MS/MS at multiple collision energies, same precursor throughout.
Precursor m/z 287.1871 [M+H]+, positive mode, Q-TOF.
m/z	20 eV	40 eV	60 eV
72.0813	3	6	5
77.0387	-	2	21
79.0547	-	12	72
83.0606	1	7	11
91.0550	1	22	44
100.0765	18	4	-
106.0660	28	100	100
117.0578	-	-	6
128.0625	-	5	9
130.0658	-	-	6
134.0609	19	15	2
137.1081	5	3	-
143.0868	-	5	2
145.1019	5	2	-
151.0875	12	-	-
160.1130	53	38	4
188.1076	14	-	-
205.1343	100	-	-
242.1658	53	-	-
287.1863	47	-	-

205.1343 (C12H17N2O+) dominates at low energy and 106.0660 (C7H8N+) at high energy.
FRAGMENTS	242.1658 C15H20N3+; 205.1343 C12H17N2O+; 188.1076 C12H14NO+; 160.1130 C11H14N+; 151.0875 C8H11N2O+; 134.0609 C8H8NO+; 106.0660 C7H8N+; 91.0550 C7H7+
FORMULA	C16H22N4O
SMILES	Cc1cnn(C(C)C(C)NC(C(N)=O)c2ccccc2)c1
